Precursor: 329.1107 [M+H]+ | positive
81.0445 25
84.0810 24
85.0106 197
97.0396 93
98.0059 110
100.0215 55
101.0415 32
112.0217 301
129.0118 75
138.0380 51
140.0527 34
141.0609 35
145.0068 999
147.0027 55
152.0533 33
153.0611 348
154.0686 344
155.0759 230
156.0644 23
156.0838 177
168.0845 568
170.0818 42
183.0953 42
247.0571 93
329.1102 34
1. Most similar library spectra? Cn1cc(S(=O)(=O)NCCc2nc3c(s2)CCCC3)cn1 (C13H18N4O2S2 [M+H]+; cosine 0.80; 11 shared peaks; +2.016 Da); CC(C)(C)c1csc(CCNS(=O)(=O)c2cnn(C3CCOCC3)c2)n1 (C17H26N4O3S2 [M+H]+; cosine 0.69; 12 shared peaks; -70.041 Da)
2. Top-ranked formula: C13H20N4O2S2
3. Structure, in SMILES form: O=S(=O)(NCCc1csc(C(C)(C)C)n1)c1cnn(C)c1
4. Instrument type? Bruker timsTOF Pro 2
5. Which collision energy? 40 eV
6. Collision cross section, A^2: 172.4
